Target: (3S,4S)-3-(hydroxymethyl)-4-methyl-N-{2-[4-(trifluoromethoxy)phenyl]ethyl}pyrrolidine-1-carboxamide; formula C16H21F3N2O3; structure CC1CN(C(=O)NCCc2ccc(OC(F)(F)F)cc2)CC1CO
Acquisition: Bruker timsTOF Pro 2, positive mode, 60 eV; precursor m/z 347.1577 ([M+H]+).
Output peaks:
68.0506 6 C4H6N+
69.0712 15 C5H9+
70.0659 8 C4H8N+
77.0397 61
79.0551 40
80.0503 7
81.0707 46 C6H9+
82.0298 6
83.0739 6 C5H9N+
96.0816 16 C6H10N+
98.0972 55 C6H12N+
102.0463 5 C8H6+
103.0549 100
116.1078 43 C6H14NO+
123.0610 6
189.0527 9 C9H8F3O+
